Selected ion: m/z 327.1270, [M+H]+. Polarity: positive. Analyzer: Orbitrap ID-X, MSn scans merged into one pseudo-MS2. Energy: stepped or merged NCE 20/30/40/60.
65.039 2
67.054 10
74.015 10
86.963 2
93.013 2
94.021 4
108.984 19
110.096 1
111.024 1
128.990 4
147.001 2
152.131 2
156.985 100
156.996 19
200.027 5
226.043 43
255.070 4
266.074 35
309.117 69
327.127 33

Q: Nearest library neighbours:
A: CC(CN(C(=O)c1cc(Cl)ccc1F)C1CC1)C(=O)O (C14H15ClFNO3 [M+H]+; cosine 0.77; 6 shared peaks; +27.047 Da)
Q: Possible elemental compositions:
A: C16H20ClFN2O2 (0.0 ppm), C18H24Cl2O (-2.1 ppm), C10H15FN10S (+3.5 ppm); 26 CHNOPSFCl formulas within 5 ppm
Q: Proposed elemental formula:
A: C16H20ClFN2O2
Q: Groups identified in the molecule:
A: amide; alcohol; tertiary amine; benzene ring; piperazine; aryl fluoride; aryl chloride
Q: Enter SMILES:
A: O=C(c1c(F)cccc1Cl)N1CCN(CC(O)C2CC2)CC1
